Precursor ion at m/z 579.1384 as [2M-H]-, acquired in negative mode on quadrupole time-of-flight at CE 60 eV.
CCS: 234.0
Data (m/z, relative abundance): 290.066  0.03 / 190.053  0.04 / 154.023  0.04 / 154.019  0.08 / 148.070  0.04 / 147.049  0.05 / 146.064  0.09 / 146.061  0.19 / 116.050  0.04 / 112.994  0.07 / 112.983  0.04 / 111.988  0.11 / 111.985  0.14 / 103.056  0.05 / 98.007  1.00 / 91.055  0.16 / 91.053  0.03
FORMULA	C14H14N2O3S
SMILES	Cc1ncc(C(=O)NC(Cc2ccccc2)C(=O)O)s1
